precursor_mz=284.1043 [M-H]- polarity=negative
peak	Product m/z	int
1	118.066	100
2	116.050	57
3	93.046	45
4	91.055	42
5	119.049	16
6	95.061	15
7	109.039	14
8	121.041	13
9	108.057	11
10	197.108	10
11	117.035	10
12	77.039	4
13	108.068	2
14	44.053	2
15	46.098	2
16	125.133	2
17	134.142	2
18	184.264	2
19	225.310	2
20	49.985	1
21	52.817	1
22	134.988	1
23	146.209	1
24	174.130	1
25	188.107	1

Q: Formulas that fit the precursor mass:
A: C15H15N3O3 (+0.8 ppm), C12H22ClF2NS (-4.8 ppm), C13H12FN7 (-7.9 ppm), C7H20ClN7OS (-8.0 ppm); 29 CHNOPSFCl formulas within 10 ppm
Q: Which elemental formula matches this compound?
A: C15H15N3O3
Q: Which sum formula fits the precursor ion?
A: C15H14N3O3-
Q: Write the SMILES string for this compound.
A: Cc1nccc(C(=O)NC(Cc2ccccc2)C(=O)O)n1
Q: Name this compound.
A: (2R)-2-[(2-methylpyrimidin-4-yl)formamido]-3-phenylpropanoic acid
Q: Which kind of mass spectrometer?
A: Bruker timsTOF Pro 2
Q: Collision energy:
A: 60 eV
Q: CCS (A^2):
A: 169.1
